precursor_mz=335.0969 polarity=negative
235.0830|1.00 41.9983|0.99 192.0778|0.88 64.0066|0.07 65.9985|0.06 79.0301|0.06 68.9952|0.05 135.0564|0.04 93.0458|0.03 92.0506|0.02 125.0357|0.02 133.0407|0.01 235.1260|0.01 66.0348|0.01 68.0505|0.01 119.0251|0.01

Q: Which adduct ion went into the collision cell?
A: [M-H]-
Q: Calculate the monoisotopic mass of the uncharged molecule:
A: 336.1045
Q: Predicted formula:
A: C12H15F3N4O4
Q: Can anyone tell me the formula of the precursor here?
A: C12H14F3N4O4-
Q: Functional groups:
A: carbamate; pyrrolidine; pyrimidine; trifluoromethyl
Q: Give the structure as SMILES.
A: Cn1c(=O)cc(N2CCC(NC(=O)OCC(F)(F)F)C2)[nH]c1=O
Q: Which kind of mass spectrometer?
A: Orbitrap ID-X, MSn scans merged into one pseudo-MS2
Q: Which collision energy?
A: merged NCE 15/20/40/60
